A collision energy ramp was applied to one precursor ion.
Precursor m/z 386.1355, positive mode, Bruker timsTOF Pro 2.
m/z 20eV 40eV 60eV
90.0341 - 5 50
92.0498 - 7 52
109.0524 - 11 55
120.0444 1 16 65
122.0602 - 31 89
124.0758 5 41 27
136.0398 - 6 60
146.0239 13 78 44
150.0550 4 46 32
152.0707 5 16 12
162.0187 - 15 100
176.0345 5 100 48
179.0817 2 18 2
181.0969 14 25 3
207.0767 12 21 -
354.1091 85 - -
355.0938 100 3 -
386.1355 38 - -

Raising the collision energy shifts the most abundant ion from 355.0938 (C18H15N2O6+) to 162.0187 (C8H4NO3+).
{"adduct": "[M+H]+", "formula": "C19H19N3O6", "smiles": "CNC(=O)c1ccc(OC)c(NC(=O)C(=O)Nc2ccc(C(=O)OC)cc2)c1"}
